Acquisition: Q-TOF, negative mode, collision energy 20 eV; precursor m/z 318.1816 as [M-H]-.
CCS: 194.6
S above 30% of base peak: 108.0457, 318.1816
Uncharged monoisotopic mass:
319.1896
Molecular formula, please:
C17H25N3O3
Key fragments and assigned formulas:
108.0457 C6H6NO-
Annotation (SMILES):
CC(C)CC(=O)N1CCC(NC(=O)c2cccc(=O)n2C)CC1
Which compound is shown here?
1-methyl-N-[1-(3-methylbutanoyl)piperidin-4-yl]-6-oxo-1,6-dihydropyridine-2-carboxamide
